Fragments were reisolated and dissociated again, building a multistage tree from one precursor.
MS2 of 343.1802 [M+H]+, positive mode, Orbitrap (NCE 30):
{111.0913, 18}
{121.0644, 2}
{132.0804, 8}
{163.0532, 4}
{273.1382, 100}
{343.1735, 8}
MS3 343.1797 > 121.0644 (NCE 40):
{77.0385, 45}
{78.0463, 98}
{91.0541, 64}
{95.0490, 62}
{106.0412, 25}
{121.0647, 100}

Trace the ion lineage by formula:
C15H27N4O3S+ -(C7H18N4O2S)-> C8H9O+
From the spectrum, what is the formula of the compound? C15H26N4O3S. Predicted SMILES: CCn1cc(S(=O)(=O)N2CCCN(C(=O)C(C)C)CC2)nc1C. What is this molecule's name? 1-{4-[(1-ethyl-2-methyl-1H-imidazol-4-yl)sulfonyl]-1,4-diazepan-1-yl}-2-methylpropan-1-one.
